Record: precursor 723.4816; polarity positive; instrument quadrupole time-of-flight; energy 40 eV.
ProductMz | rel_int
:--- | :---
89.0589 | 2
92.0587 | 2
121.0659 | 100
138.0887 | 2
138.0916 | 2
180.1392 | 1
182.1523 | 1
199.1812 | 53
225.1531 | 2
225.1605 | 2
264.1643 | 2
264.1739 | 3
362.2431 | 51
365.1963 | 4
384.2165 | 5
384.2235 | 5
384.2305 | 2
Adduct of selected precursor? [2M+H]+. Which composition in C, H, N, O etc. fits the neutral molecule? C20H31N3O3. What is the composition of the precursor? C40H63N6O6+. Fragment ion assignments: 362.2431 C20H32N3O3+; 199.1812 C11H23N2O+; 121.0659 C8H9O+. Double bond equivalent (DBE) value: 7. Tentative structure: CCC(CC)C(=O)N1CCC(NC(=O)NCc2ccccc2OC)CC1.
